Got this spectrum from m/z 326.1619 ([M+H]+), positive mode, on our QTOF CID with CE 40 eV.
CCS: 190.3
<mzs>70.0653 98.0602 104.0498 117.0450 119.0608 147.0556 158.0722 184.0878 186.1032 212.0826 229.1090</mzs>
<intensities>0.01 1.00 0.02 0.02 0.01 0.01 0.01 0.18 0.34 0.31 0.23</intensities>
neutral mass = 325.1539
formula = C17H19N5O2
fragments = 229.1090 C12H13N4O+; 212.0826 C12H10N3O+; 186.1032 C11H12N3+; 184.0878 C11H10N3+; 98.0602 C5H8NO+
smiles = CN1CC(NC(=O)c2ccc(-c3nc(C4CC4)n[nH]3)cc2)CC1=O
name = 4-(3-cyclopropyl-1H-1,2,4-triazol-5-yl)-N-(1-methyl-5-oxopyrrolidin-3-yl)benzamide
